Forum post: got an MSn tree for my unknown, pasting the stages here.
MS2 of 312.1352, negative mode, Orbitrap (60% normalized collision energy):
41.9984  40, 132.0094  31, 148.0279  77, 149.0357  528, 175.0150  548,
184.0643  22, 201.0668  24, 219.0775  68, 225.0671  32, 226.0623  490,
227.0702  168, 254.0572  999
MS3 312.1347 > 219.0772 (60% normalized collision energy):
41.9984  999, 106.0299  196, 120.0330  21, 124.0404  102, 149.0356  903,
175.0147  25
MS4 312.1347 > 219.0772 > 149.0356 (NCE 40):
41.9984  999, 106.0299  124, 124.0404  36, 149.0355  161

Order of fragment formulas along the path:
C17H18N3O3- -(C6H7N)-> C11H11N2O3-
{"adduct": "[M-H]-", "formula": "C17H19N3O3", "smiles": "COc1cc(NC(=O)c2cccnc2)ccc1NC(=O)C(C)C"}
